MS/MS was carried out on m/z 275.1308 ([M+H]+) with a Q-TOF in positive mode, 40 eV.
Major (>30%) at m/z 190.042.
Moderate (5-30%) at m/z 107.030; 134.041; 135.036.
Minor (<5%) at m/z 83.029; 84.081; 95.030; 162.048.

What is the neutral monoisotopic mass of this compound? 274.1230
Formula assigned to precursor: C14H16FN4O+
Fragmentation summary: 190.042 C9H5FN3O+
What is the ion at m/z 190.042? C9H5FN3O+
Which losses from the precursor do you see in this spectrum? C5H11N (piperidine) to 190.042
Assigned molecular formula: C14H15FN4O
Unsaturation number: 9
Structural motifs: amide, benzene ring, piperidine, aryl fluoride
Any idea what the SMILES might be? O=C(c1cnn(-c2ccc(F)cc2)n1)N1CCCCC1
